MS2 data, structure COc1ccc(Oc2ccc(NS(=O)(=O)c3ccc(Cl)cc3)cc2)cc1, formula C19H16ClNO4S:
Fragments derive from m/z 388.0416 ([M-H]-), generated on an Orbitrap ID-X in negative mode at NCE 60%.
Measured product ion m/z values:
96.0085	6
107.0370	3
111.0002	3
122.0241	65
126.9950	3
174.9617	99
198.0551	3
200.0263	5
201.0341	4
217.0291	3
252.0577	3
264.9959	100
267.9830	3
280.0522	2
280.9909	4
290.0038	5
316.0193	33
317.0272	3
344.0144	13
373.0172	12
